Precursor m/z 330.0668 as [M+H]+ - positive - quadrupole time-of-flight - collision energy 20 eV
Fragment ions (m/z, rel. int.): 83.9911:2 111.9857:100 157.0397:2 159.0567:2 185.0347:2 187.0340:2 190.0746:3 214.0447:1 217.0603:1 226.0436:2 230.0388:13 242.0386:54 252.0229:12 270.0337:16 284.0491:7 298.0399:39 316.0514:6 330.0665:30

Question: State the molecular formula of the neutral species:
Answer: C14H11N5O3S
Question: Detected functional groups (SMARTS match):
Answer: ester; amide; methoxy; benzene ring; thiazole
Question: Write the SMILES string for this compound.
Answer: COC(=O)c1cn(-c2cccc(NC(=O)c3cscn3)c2)nn1
